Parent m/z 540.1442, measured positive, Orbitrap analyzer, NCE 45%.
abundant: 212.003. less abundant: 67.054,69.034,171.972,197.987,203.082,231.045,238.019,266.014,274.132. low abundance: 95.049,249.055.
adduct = [M+H]+
neutral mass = 539.1379
formula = C28H27Cl2N3O4
fragments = 266.014 C13H10Cl2NO+, 212.003 C10H8Cl2N+, 203.082 C11H11N2O2+, 197.987 C9H6Cl2N+, 69.034 C4H5O+
smiles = Cn1cc(C(=O)O)c2ccc(N3CCC(OCc4c(-c5c(Cl)cccc5Cl)noc4C4CC4)CC3)cc21
